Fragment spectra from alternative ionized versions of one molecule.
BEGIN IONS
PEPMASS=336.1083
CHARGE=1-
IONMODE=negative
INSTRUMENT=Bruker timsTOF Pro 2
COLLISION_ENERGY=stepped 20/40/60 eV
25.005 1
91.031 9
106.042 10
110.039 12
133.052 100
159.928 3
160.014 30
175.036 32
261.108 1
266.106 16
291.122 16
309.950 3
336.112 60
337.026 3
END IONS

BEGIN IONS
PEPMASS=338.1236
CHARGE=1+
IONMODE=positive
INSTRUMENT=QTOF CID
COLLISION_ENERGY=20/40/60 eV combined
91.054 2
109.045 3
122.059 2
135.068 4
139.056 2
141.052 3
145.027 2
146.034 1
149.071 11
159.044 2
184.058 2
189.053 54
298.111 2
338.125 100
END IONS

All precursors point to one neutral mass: 337.1156 from 336.1083 as [M-H]-, 337.1163 from 338.1236 as [M+H]+.
Top-ranked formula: C15H14F3N5O
Fragment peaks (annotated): from the [M+H]+ precursor, 189.053 C9H8F3O+
Structure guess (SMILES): COc1ccc(CNc2ccc3nc(C)nn3n2)c(C(F)(F)F)c1
